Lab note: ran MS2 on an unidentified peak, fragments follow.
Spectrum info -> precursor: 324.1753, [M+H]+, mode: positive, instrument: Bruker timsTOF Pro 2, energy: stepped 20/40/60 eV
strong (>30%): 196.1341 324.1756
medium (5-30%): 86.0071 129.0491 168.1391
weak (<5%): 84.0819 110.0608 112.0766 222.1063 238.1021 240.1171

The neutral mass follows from [M+H]+ as 324.1753 - 1.0073 = 323.1680 Da.
Mass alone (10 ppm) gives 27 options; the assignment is C16H25N3O2S, error +3.9 ppm, RDBE 6.
MS2 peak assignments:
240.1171 C11H18N3OS+, loss of C5H8O
196.1341 C11H18NO2+, loss of C5H8N2S
168.1391 C10H18NO+, loss of C6H8N2OS
129.0491 C5H9N2S+, loss of C11H17NO2
112.0766 C6H10NO+, loss of C10H16N2OS
86.0071 C3H4NS+, loss of C13H22N2O2
84.0819 C5H10N+, loss of C11H16N2O2S; tetrahydropyridinium (piperidine type)
Fragment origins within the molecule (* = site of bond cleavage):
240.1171 *N1CCCC(C(=O)N(C)Cc2nccs2)C1
196.1341 *C(=O)C1CCCN(C(=O)C(C)(C)C)C1
168.1391 *C1CCCN(C(=O)C(C)(C)C)C1
129.0491 *N(C)Cc1nccs1
Record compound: 1-(2,2-dimethylpropanoyl)-N-methyl-N-[(1,3-thiazol-2-yl)methyl]piperidine-3-carboxamide [C16H25N3O2S] CN(Cc1nccs1)C(=O)C1CCCN(C(=O)C(C)(C)C)C1
